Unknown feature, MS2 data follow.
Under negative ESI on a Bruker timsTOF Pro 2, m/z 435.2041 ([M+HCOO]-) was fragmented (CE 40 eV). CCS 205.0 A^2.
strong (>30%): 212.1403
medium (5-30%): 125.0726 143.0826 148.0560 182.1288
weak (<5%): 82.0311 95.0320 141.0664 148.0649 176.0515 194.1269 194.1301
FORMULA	C20H27FN4O3
GROUPS	amide; tertiary amine; urea; benzene ring; piperazine; morpholine; aryl fluoride
SMILES	O=C(CN1CCOCC1)N1CCN(C(=O)NC2CCc3c(F)cccc32)CC1
